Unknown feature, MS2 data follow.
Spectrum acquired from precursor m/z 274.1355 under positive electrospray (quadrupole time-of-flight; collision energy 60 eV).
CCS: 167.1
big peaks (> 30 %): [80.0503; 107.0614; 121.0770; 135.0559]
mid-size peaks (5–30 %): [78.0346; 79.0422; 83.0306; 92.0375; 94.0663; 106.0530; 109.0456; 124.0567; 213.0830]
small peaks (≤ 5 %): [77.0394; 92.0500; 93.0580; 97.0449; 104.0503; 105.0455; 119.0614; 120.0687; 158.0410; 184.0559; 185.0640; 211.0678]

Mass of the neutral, [M+H]+ basis: 274.1355 - 1.0073 = 273.1282 Da
Elemental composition C15H16FN3O (+1.8 ppm, RDBE 9), picked from 16 formulas within 10 ppm.
Interpreting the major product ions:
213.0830 C13H10FN2+, loss of C2H7NO
135.0559 C7H7N2O+, loss of C8H10FN
124.0567 C7H7FN+, loss of C8H10N2O
120.0687 C7H8N2+, loss of C8H9FNO
109.0456 C7H6F+, loss of C8H11N3O; fluorobenzyl
106.0530 C6H6N2+, loss of C9H11FNO
92.0500 C6H6N+, loss of C9H11FN2O
Annotation: Cc1ccc(F)cc1NC(=O)c1ccc(N(C)C)nc1, C15H16FN3O
